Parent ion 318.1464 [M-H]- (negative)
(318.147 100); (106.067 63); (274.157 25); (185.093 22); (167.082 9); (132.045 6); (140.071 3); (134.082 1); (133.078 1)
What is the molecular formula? C16H21N3O4
Give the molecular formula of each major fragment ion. 274.157 C15H20N3O2-, 185.093 C8H13N2O3-, 167.082 C8H11N2O2-, 132.045 C8H6NO-, 106.067 C7H8N-
Which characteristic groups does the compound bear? carboxylic acid, amide, lactam, pyridine
Predicted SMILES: Cc1ccc(CC(=O)NC2CCCCN(CC(=O)O)C2=O)cn1
MS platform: Bruker timsTOF Pro 2
Which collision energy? 20/40/60 eV combined
CCS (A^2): 175.6
